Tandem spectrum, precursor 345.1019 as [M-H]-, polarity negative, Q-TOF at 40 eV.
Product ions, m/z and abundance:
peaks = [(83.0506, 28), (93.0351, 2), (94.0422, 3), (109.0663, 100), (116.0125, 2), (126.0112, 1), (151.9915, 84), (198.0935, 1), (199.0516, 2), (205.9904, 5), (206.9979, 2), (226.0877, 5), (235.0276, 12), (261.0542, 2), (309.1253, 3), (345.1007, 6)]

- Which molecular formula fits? C18H19ClN2O3
- Deduced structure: CC(C)c1ccoc1C(=O)Nc1ccc(Cl)c(C(=O)NC2CC2)c1
